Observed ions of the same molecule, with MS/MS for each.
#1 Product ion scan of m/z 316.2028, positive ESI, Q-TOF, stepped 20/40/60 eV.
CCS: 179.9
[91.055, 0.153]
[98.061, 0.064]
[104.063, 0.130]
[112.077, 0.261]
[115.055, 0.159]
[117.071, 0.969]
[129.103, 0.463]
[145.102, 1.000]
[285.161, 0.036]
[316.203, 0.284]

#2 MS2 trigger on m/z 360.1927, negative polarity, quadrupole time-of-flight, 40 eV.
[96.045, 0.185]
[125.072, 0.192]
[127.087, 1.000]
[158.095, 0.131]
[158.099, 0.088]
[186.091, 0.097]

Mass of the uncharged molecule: 315.1955 from 316.2028 as [M+H]+, 315.1945 from 360.1927 as [M+HCOO]-.
Anyone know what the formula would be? C18H25N3O2. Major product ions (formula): from the [M+H]+ precursor, 145.102 C11H13+; 129.103 C6H13N2O+; 117.071 C9H9+; 115.055 C9H7+; 112.077 C6H10NO+. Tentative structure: CN1CC(NC(=O)NCc2ccc(C3CCC3)cc2)CCC1=O.
